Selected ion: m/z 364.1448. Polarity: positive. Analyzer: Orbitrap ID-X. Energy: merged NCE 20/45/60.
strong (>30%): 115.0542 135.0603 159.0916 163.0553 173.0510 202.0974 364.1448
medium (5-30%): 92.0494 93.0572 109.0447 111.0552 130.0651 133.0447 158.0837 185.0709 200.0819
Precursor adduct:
[M+H]+
Candidate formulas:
C13H28ClF2N3S2 (-1.7 ppm), C21H18FN3O2 (-2.2 ppm), C12H20F2N7O2P (-2.5 ppm); 45 CHNOPSFCl formulas within 5 ppm
Deduce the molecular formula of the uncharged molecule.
C21H18FN3O2
What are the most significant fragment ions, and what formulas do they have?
202.0974 C11H12N3O+; 163.0553 C10H8FO+; 159.0916 C10H11N2+; 135.0603 C9H8F+; 115.0542 C9H7+
Key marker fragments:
109.0447 = fluorobenzyl
Inferred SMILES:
Cc1ccnc(Oc2ccc(NC(=O)C3CC3c3ccc(F)cc3)cc2)n1
